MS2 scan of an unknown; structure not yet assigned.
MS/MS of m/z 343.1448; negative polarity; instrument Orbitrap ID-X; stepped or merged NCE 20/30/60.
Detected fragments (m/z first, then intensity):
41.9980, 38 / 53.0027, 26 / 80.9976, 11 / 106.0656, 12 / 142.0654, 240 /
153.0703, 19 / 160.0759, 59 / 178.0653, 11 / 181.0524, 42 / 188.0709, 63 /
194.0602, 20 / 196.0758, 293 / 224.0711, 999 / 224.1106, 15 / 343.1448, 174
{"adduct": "[M-H]-", "fragments": "224.0711 C14H10NO2-; 196.0758 C13H10NO-; 188.0709 C11H10NO2-; 160.0759 C10H10NO-; 142.0654 C10H8N-", "formula": "C22H20N2O2", "smiles": "c1cc2ccccc2cc1NC(=O)C1CC(=O)N(c2ccccc2C)C1"}
